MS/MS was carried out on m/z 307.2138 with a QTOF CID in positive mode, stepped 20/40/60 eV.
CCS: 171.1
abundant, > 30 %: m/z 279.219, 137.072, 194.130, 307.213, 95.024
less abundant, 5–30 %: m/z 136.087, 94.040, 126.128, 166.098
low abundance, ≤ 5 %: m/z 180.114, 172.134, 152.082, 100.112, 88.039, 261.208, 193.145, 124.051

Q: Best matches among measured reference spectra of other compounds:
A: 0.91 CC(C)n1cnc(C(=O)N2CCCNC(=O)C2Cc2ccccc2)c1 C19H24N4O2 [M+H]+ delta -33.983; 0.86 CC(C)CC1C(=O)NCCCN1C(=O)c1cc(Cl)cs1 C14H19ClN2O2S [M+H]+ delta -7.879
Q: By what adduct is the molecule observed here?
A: [M+H]+
Q: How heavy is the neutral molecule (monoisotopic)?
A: 306.2056
Q: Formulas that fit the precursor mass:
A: C13H27FN4O3 (-0.6 ppm), C16H26N4O2 (+3.1 ppm), C15H30O6 (+7.5 ppm), C9H23FN10O (+8.1 ppm); 11 CHNOPSFCl formulas within 10 ppm
Q: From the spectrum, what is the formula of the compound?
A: C16H26N4O2
Q: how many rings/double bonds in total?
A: 6
Q: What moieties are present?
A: amide; lactam; pyrazole
Q: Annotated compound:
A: 3-(2-methylpropyl)-4-[1-(propan-2-yl)-1H-pyrazole-3-carbonyl]-1,4-diazepan-2-one
Q: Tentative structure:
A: CC(C)CC1C(=O)NCCCN1C(=O)c1ccn(C(C)C)n1
